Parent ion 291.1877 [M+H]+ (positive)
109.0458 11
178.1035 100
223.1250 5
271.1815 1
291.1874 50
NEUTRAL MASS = 290.1794
FORMULA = C17H23FN2O
FRAGMENTS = 223.1250 C12H16FN2O+; 178.1035 C11H13FN+; 109.0458 C7H6F+
DIAGNOSTIC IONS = 109.0458 = fluorobenzyl
SMILES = CC(NC(=O)C1CCCN1Cc1ccc(F)cc1)C1CC1
INSTRUMENT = Bruker timsTOF Pro 2
COLLISION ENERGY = 20 eV
CCS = 170.5
